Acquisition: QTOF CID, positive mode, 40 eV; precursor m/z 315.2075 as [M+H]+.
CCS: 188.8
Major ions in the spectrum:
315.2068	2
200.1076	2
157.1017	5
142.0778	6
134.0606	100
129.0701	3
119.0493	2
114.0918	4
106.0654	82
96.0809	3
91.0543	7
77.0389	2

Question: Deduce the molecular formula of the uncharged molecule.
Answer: C19H26N2O2
Question: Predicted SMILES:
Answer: O=C(NC1CC=CC1)c1ccc(CN2CCC(CO)CC2)cc1
